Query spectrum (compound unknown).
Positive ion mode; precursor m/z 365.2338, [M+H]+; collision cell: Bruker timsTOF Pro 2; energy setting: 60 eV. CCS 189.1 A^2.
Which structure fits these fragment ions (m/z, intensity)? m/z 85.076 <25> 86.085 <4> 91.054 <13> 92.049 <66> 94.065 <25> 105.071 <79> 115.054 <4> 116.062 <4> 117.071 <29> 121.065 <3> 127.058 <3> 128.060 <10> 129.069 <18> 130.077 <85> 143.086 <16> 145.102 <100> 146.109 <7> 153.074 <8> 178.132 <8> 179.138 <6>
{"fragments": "145.102 C11H13+, 130.077 C10H10+, 129.069 C10H9+, 117.071 C9H9+, 105.071 C8H9+, 94.065 C6H8N+, 92.049 C6H6N+, 85.076 C4H9N2+", "diagnostic_ions": "91.054 = benzyl/tropylium", "formula": "C22H28N4O", "smiles": "Cc1ccc2c(c1)C(NC(=O)N1CCN(Cc3cccnc3)CC1)CCC2"}
